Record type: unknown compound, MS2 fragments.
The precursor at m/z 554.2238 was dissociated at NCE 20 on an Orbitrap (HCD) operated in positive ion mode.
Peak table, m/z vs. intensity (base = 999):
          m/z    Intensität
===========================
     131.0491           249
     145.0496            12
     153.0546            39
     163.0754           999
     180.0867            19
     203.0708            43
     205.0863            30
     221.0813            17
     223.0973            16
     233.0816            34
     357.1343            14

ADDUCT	[M+NH4]+
FORMULA	C26H32O12
NP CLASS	Shikimates and Phenylpropanoids; Lignans
SMILES	COc1cc(C2OCC3C(c4ccc(OC5OC(CO)C(O)C(O)C5O)c(OC)c4)OCC23O)ccc1O
NAME	8-Hydroxypinoresinol 4'-glucoside
REPORTED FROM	Valeriana prionophylla, Eucommia ulmoides
